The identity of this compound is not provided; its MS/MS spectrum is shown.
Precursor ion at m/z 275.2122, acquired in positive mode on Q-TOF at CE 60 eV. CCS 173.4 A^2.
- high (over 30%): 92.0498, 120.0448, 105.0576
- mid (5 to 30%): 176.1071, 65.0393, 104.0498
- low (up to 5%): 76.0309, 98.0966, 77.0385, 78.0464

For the [M+H]+ case the neutral comes to 275.2122 - 1.0073 = 274.2049 Da.
My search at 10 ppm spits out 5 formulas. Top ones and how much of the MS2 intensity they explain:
C17H26N2O +1.5 ppm, 88%
C14H27FN2O2 -2.7 ppm, 1%
C15H31O2P -4.5 ppm, 0%
C10H23FN8 +7.1 ppm, 25%
Fragment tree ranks C17H26N2O first (+1.5 ppm, RDBE 6).
Formulas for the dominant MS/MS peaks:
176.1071 C11H14NO+, loss of C6H13N
120.0448 C7H6NO+, loss of C10H21N
105.0576 C7H7N+, loss of C10H20NO
104.0498 C7H6N+, loss of C10H21NO
92.0498 C6H6N+, loss of C11H21NO
76.0309 C6H4+, loss of C11H23N2O
65.0393 C5H5+, loss of C12H22N2O
Fragments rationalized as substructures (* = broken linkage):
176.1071 *C(=O)c1ccc(NCC(C)C)cc1
120.0448 *Nc1ccc(C(*)=O)cc1
105.0576 *CNc1ccc(*)cc1
104.0498 *CNc1ccc(*)cc1
Result: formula C17H26N2O, SMILES CC(C)CNc1ccc(C(=O)N2CCCCC2C)cc1
Mirror-image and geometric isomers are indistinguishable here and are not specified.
